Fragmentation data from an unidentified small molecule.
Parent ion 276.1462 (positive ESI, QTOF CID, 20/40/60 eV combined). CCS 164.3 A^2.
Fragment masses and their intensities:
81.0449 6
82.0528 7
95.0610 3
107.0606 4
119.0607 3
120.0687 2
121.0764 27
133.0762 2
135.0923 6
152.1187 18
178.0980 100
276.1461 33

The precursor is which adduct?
[M+H]+
State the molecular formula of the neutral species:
C13H17N5O2
Predicted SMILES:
Cc1conc1NC(=O)NCC1CCc2nccn2C1
Name:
1-({5H,6H,7H,8H-imidazo[1,2-a]pyridin-6-yl}methyl)-3-(4-methyl-1,2-oxazol-3-yl)urea
